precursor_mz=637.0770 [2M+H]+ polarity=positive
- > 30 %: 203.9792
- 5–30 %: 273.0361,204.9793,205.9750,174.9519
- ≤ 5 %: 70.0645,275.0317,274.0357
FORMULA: C11H14N2O5S2
FRAGMENTS: 273.0361 C10H13N2O3S2+, 203.9792 C6H6NO3S2+, 174.9519 C5H3O3S2+, 70.0645 C4H8N+
DIAGNOSTIC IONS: 70.0645 = pyrrolinium (proline/pyrrolidine immonium)
SMILES: CNS(=O)(=O)c1csc(C(=O)N2CCCC2C(=O)O)c1
NAME: (2R)-1-[4-(methylsulfamoyl)thiophene-2-carbonyl]pyrrolidine-2-carboxylic acid
INSTRUMENT: Bruker timsTOF Pro 2
COLLISION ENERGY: 60 eV
CCS: 231.4
